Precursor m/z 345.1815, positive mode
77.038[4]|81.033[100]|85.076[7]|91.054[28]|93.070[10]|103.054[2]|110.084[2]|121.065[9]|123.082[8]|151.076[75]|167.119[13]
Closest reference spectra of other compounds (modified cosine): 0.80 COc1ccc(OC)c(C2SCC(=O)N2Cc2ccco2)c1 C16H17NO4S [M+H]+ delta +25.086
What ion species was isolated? [M+H]+
Neutral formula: C19H24N2O4
Major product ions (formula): 167.119 C9H15N2O+, 151.076 C9H11O2+, 93.070 C7H9+, 91.054 C7H7+, 81.033 C5H5O+
Translate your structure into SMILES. COc1cccc(OC)c1CC(=O)N1CCN(Cc2ccco2)CC1
Instrument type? Bruker timsTOF Pro 2
CE: 40 eV
Collision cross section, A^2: 179.9
